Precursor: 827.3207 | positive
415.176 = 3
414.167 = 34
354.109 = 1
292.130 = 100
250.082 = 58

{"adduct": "[2M+H]+", "formula": "C21H23N3O6", "precursor_ion": "C42H47N6O12+", "fragments": "414.167 C21H24N3O6+, 292.130 C14H18N3O4+, 250.082 C11H12N3O4+", "rdbe": "12", "smiles": "CC1=C(C(=O)OC(C)C)C(c2ccc3c(c2)OCO3)c2c(n(C)c(=O)n(C)c2=O)N1", "instrument": "Bruker timsTOF Pro 2", "collision_energy": "stepped 20/40/60 eV", "ccs": "277.3"}
